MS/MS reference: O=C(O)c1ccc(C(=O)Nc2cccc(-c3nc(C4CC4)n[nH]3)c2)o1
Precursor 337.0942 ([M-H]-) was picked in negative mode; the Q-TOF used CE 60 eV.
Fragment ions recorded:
> (225.079; 100) <C12H9N4O->
> (224.069; 7)
> (199.099; 3) <C11H11N4->
> (198.054; 3) <C12H8NO2->
> (195.057; 2)
> (182.072; 26) <C11H8N3->
> (169.079; 2) <C11H9N2->
> (143.026; 6)
> (117.045; 4)
> (115.030; 8)
Ion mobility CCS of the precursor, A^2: 179.0
